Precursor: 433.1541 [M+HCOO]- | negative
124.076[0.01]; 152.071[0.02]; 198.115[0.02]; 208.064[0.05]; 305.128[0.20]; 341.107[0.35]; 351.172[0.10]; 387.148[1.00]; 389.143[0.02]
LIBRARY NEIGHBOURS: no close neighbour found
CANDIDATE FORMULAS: C18H28O7S (+0.8 ppm), C21H25ClN2O3 (+1.4 ppm), C15H26F2O9 (+3.6 ppm); 116 CHNOPSFCl formulas within 10 ppm
FORMULA: C21H25ClN2O3
SMILES: CCOC1CC(O)(CNC(=O)c2cc(-c3ccccn3)ccc2Cl)C1(C)C
INSTRUMENT: Bruker timsTOF Pro 2
COLLISION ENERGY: stepped 20/40/60 eV
CCS: 207.0
